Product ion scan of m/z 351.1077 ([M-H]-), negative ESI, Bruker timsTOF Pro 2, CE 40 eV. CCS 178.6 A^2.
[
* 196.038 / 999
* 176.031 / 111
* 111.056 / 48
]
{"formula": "C16H15F3N4O2", "fragments": "196.038 C10H5F3N-, 176.031 C10H4F2N-, 111.056 C5H7N2O-", "name": "N-(1-carbamoylpyrrolidin-3-yl)-4-(trifluoromethyl)quinoline-3-carboxamide", "smiles": "NC(=O)N1CCC(NC(=O)c2cnc3ccccc3c2C(F)(F)F)C1"}
